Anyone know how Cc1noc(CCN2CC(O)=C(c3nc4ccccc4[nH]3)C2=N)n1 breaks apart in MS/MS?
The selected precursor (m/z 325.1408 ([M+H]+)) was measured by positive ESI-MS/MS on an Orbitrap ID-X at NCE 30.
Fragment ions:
215.092 100 C11H11N4O+, 325.141 27 C16H17N6O2+, 227.092 24 C12H11N4O+, 111.055 19 C5H7N2O+, 170.071 14 C10H8N3+,
269.103 5, 158.071 4 C9H8N3+, 198.066 2 C11H8N3O+, 168.076 2
